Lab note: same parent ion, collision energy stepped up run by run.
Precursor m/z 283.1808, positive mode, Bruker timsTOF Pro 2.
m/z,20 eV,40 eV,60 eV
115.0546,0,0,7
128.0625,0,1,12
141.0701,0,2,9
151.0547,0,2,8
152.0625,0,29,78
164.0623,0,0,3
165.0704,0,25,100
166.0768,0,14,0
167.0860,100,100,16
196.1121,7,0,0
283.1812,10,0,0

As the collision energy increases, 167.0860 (C13H11+) gives way to 165.0704 (C13H9+) as the dominant ion.
{"adduct": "[M+H]+", "fragments": "167.0860 C13H11+; 166.0768 C13H10+; 165.0704 C13H9+; 152.0625 C12H8+", "formula": "C18H22N2O", "smiles": "CC(C)NC(=O)CNCc1cccc(-c2ccccc2)c1", "name": "2-[({[1,1'-biphenyl]-3-yl}methyl)amino]-N-(propan-2-yl)acetamide"}
